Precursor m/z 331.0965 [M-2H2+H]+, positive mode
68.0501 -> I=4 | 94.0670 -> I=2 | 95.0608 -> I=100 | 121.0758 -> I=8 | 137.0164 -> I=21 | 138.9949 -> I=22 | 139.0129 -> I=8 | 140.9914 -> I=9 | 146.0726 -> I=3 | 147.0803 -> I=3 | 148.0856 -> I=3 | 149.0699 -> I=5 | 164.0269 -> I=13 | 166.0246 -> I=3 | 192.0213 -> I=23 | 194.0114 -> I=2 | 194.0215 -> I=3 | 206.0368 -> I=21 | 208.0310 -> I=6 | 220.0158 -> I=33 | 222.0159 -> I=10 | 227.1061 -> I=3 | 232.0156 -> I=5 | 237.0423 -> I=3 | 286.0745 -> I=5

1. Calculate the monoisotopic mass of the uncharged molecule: 334.1212
2. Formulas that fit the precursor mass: C14H18N6O2S (-2.0 ppm), C22H14N4 (-4.0 ppm), C11H25ClFN2O4P (-5.8 ppm), C11H16F6N4O (-6.9 ppm), C17H22N2OS2 (+9.5 ppm); 76 CHNOPSFCl formulas within 10 ppm
3. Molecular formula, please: C14H18N6O2S
4. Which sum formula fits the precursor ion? C14H15N6O2S+
5. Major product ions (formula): 192.0213 C8H6N3OS+; 164.0269 C7H6N3S+; 95.0608 C5H7N2+
6. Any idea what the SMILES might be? Cc1nn(C)c2ncc(S(=O)(=O)Nc3ccnn3C(C)C)cc12
7. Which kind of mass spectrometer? Bruker timsTOF Pro 2
8. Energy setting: 40 eV
9. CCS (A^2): 184.1
